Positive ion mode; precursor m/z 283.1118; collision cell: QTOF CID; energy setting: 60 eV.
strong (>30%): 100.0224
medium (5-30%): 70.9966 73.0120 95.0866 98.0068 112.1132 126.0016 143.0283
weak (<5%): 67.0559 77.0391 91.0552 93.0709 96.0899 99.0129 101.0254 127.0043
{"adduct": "[M+H]+", "formula": "C13H18N2O3S", "smiles": "Cc1ncsc1C(=O)NC1(C(=O)O)CCC(C)CC1"}
